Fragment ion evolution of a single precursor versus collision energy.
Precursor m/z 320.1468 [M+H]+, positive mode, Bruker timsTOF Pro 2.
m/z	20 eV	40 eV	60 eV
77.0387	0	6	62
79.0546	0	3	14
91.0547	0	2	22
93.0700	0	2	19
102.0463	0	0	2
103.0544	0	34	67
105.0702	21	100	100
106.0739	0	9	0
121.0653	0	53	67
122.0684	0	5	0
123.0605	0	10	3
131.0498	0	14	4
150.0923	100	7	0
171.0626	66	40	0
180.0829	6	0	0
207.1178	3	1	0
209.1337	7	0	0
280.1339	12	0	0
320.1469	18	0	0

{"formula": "C18H19F2NO2", "smiles": "Cc1ccccc1CC(=O)NC(C)c1cccc(OC(F)F)c1"}
